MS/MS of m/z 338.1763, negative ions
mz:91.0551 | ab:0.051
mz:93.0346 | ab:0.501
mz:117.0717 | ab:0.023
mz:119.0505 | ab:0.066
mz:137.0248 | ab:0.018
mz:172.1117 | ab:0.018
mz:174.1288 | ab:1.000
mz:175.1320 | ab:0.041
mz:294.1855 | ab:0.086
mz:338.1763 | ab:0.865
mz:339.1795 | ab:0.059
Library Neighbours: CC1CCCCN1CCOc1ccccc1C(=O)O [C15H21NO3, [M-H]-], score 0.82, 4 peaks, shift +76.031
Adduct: [M-H]-
Formula: C21H25NO3
Fragments: 294.1855 C20H24NO-, 174.1288 C12H16N-, 119.0505 C8H7O-, 93.0346 C6H5O-, 91.0551 C7H7-
Smiles: c1cccc(OCCN2CCC(Cc3ccccc3)CC2)c1C(=O)O
Instrument: Bruker timsTOF Pro 2
Collision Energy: 20 eV
Ccs: 185.4
